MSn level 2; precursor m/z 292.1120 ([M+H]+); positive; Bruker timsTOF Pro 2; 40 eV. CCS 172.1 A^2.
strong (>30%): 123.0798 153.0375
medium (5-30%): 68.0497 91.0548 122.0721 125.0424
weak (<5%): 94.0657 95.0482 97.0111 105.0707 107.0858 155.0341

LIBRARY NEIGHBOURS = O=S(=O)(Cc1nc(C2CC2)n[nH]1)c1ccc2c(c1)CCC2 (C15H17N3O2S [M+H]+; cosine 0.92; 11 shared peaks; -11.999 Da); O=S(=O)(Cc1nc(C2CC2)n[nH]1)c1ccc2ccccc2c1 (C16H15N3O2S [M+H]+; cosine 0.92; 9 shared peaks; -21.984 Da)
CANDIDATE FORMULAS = C8H16F3N3O5 (+1.8 ppm), C14H17N3O2S (+2.0 ppm), C11H16ClF2N5 (-5.2 ppm), C8H19F2N3O4S (-5.9 ppm), C14H14FN3O3 (+9.6 ppm); 35 CHNOPSFCl formulas within 10 ppm
FORMULA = C14H17N3O2S
PRECURSOR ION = C14H18N3O2S+
FRAGMENTS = 153.0375 C8H9OS+; 125.0424 C7H9S+; 122.0721 C6H8N3+; 91.0548 C7H7+
SMILES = Cc1ccc(S(=O)(=O)Cc2nc(C3CC3)n[nH]2)cc1C
